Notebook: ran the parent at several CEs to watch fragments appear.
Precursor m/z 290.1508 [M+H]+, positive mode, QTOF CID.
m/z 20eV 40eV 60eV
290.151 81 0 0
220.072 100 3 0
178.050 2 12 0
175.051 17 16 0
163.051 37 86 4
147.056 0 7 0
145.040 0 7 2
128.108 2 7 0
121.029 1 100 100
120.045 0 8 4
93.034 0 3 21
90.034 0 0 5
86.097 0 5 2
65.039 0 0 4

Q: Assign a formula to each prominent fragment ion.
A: 220.072 C10H10N3O3+; 175.051 C9H7N2O2+; 163.051 C8H7N2O2+; 93.034 C6H5O+
Q: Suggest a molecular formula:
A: C15H19N3O3
Q: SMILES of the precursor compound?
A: CC(C)C(C)NC(=O)COc1ccc(-c2nnco2)cc1
